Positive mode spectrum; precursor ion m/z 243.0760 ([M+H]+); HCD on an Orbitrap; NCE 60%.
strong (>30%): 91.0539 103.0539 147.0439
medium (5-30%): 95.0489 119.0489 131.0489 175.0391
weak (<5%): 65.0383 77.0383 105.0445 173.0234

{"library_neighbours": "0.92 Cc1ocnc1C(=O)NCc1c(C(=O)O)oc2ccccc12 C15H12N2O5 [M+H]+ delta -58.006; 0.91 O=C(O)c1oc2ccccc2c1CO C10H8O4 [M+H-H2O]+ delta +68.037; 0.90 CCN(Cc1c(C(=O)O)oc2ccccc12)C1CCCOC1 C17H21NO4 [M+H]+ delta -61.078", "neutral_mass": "242.0691", "candidate_formulas": "C9H14F3O2P (+1.5 ppm), C13H10N2O3 (-1.7 ppm), C5H12ClFN6O2 (-2.9 ppm), C8H19ClN2S2 (+3.7 ppm); 9 CHNOPSFCl formulas within 5 ppm", "formula": "C13H10N2O3", "precursor_ion": "C13H11N2O3+", "fragments": "175.0391 C10H7O3+, 147.0439 C9H7O2+, 131.0489 C9H7O+, 119.0489 C8H7O+, 103.0539 C8H7+, 91.0539 C7H7+, 77.0383 C6H5+", "diagnostic_ions": "77.0383 = phenyl", "smiles": "n1cccn1Cc1c(C(=O)O)oc2ccccc12"}
